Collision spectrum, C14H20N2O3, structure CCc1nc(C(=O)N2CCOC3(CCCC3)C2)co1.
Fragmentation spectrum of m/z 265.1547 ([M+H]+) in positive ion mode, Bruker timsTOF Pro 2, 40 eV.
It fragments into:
faint (up to 5%): 68.049	77.038	124.112	142.051	168.066. moderate (5 to 30%): 79.054	81.070	96.045	123.056	167.082. intense (over 30%): 124.040.
CCS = 160.1
